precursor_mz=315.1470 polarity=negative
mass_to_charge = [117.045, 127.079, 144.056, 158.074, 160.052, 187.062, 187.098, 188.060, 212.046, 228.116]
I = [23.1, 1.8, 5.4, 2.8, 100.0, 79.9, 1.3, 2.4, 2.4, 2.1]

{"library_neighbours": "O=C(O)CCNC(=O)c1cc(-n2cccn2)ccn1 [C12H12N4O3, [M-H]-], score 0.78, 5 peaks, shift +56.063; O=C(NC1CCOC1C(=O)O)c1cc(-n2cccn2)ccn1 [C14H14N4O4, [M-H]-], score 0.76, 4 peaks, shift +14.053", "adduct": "[M-H]-", "formula": "C16H20N4O3", "fragments": "187.062 C9H7N4O-, 144.056 C8H6N3-", "smiles": "C(=O)(O)CC(C)(NC(=O)c1cc(-n2cccn2)ccn1)C(C)C", "name": "3,4-dimethyl-3-{[4-(1H-pyrazol-1-yl)pyridin-2-yl]formamido}pentanoic acid", "instrument": "Bruker timsTOF Pro 2", "collision_energy": "40 eV", "ccs": "177.1"}
